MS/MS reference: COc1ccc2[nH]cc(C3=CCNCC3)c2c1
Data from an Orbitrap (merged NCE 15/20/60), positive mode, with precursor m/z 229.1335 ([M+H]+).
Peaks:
131.0728:49
154.0651:136
156.0808:32
157.0886:61
158.0726:32
168.0809:82
169.0886:70
170.0602:74
184.0759:30
185.0837:63
200.1070:999
229.1337:20
